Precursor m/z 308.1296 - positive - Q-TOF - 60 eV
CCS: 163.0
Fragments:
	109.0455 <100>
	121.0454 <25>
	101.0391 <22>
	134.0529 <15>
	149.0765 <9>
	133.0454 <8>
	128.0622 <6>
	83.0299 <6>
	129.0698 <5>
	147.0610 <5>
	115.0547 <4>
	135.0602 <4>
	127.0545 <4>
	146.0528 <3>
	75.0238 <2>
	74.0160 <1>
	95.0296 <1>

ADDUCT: [M+H]+
FORMULA: C16H18FNO4
SMILES: O=C(O)C1CN(C(=O)C2(c3cccc(F)c3)CCC2)CCO1
